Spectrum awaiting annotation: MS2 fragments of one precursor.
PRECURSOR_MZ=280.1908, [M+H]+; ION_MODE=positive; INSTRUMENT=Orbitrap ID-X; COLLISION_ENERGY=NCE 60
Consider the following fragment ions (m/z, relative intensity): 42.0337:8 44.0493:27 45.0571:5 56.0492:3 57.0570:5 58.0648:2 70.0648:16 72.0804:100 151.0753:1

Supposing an [M+H]+ ion, M works out to 280.1908 - 1.0073 = 279.1835 Da.
My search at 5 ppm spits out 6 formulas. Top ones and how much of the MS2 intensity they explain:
C16H25NO3 +0.3 ppm, 100%
C14H27F2NS +1.1 ppm, 99%
C11H26ClN5O +3.4 ppm, 100%
Fragment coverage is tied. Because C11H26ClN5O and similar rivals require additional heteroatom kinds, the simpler C16H25NO3 is chosen (+0.3 ppm; RDBE 5).
Top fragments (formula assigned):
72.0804 C4H10N+, loss of C12H16O3
70.0648 C4H8N+, loss of C12H18O3
57.0570 C3H7N+, loss of C13H19O3
45.0571 C2H7N+, loss of C14H19O3
44.0493 C2H6N+, loss of C14H20O3
42.0337 C2H4N+, loss of C14H22O3
Candidate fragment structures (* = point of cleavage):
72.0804 *CCN(C)C
70.0648 *CCN(C)C
57.0570 *CN(C)C
The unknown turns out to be Moxisylyte; its formula is C16H25NO3 and its SMILES is CC(C)c1cc(OC(C)=O)c(C)cc1OCCN(C)C.
Chemotaxonomic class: Monoterpenoids
